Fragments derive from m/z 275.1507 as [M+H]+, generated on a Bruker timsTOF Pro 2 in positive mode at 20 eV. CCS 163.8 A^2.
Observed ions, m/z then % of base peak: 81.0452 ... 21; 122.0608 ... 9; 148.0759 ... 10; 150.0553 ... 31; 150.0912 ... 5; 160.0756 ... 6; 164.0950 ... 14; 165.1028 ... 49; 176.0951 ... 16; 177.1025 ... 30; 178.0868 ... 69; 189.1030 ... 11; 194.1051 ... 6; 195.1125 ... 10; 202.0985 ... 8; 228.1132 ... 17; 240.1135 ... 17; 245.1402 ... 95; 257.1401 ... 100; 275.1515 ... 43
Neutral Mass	274.1430
Precursor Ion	C14H19N4O2+
Fragments	257.1401 C14H17N4O+; 245.1402 C13H17N4O+; 178.0868 C10H12NO2+; 165.1028 C9H13N2O+; 150.0553 C8H8NO2+
Neutral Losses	H2O (water) to 257.1401, CH2O (formaldehyde) to 245.1402
Formula	C14H18N4O2
Rdbe	8
Groups	methoxy; secondary amine; pyridine; pyrazole
Smiles	COc1ccc(C2OCCC2NCc2cc[nH]n2)cn1
